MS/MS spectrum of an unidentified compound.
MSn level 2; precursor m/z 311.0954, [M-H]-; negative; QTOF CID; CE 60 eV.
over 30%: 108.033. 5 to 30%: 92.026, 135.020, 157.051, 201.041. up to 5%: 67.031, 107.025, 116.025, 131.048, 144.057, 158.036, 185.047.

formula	C16H13FN4O2
name	N-{1-[(4-fluorophenyl)methyl]-2-oxo-1,2-dihydropyridin-3-yl}-1H-imidazole-5-carboxamide
smiles	O=C(Nc1cccn(Cc2ccc(F)cc2)c1=O)c1cnc[nH]1
